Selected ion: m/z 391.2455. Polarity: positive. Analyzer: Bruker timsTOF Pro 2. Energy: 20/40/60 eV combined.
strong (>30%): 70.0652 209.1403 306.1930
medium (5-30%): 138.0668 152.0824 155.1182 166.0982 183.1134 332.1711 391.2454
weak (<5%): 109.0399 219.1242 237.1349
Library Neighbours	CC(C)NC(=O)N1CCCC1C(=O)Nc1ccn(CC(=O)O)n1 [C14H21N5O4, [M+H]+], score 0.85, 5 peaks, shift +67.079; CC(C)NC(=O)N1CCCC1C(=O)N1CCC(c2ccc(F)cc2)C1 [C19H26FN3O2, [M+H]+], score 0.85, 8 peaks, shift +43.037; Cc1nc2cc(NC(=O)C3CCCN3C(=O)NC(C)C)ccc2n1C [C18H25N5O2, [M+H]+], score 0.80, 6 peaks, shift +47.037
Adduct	[M+H]+
Formula	C19H30N6O3
Fragments	306.1930 C15H24N5O2+; 209.1403 C10H17N4O+; 166.0982 C8H12N3O+; 152.0824 C7H10N3O+; 70.0652 C4H8N+
Smiles	COc1ccnc(N2CCCN(C(=O)C3CCCN3C(=O)NC(C)C)CC2)n1
